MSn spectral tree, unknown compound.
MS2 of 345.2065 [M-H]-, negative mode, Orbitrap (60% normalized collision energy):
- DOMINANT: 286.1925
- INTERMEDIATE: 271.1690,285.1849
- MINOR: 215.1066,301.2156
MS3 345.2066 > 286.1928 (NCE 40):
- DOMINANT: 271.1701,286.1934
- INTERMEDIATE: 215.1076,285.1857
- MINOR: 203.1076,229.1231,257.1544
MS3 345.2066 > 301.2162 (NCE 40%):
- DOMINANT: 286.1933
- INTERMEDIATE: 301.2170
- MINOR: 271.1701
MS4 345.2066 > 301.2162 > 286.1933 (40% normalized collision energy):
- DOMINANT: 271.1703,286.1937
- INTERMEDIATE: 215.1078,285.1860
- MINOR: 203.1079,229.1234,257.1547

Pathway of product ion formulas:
C21H29O4- -(C2H3O2)-> C19H26O2-
C21H29O4- -(CO2)-> C20H29O2- -(CH3)-> C19H26O2-
1. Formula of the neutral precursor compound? C21H30O4
2. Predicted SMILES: COc1c(C(C)C)cc2c(c1O)C1(C(=O)O)CCCC(C)(C)C1CC2
3. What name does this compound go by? 12-O-Methylcarnosic acid
4. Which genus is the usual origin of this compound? Salvia
